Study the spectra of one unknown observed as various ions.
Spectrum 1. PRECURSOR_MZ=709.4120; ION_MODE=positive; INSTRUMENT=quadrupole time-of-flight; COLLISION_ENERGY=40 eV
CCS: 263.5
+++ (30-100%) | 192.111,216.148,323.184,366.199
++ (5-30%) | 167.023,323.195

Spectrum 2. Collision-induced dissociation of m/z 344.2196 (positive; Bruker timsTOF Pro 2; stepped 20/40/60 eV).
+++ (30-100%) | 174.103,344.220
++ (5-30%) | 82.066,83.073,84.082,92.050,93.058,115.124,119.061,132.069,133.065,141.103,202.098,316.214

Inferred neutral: 343.2114 from 709.4120 as [2M+Na]+; 343.2123 from 344.2196 as [M+H]+
Question: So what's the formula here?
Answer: C17H25N7O
Question: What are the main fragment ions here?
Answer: from the [2M+Na]+ precursor, 192.111 C8H15N3NaO+
Question: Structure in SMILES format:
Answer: CCC(Nc1nnnn1-c1ccccc1)C(=O)N1CCC(CNC)C1
